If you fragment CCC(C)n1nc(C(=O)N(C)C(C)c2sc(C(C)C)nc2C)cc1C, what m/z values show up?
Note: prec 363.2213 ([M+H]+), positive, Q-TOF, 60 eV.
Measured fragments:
Mass | Rel. Int.
109.040 | 1.00
126.038 | 0.18
127.045 | 0.30
135.103 | 0.03
142.069 | 0.18
153.061 | 0.03
165.102 | 0.07
168.085 | 0.03
Ion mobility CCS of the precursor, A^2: 197.4
